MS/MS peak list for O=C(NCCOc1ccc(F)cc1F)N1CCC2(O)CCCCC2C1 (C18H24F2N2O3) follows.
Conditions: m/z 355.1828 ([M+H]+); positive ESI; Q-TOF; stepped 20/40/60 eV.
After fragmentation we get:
peak_list = [(77.040, 3), (79.055, 4), (91.055, 3), (93.071, 6), (99.056, 2, "C4H7N2O+"), (107.087, 2), (109.102, 10, "C8H13+"), (119.087, 5), (121.102, 4), (122.098, 19), (136.077, 3), (136.113, 4), (138.129, 36, "C9H16N+"), (164.108, 28), (182.118, 4), (207.150, 2), (337.173, 100, "C18H23F2N2O2+"), (355.184, 12, "C18H25F2N2O3+")]
Collision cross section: 183.3
